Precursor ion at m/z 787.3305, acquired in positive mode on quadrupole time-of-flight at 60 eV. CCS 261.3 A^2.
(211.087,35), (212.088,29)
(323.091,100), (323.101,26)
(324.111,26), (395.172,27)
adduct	[2M+H]+
formula	C21H23N5OS
precursor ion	C42H47N10O2S2+
fragments	211.087 C13H11N2O+
smiles	O=C(Nc1nc(CN2CCCC2)cs1)c1cc(C2CC2)nn1-c1ccccc1
